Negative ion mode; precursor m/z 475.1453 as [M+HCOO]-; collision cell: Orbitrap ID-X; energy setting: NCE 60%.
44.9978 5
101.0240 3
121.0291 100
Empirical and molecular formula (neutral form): C19H26O11. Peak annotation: 121.0291 C7H5O2-, 44.9978 CHO2-. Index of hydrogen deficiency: 7. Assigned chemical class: Carbohydrates and carbohydrate conjugates. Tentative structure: O=C(OCC1OC(OC2COC(CO)C(O)C2O)C(O)C(O)C1O)c1ccccc1.
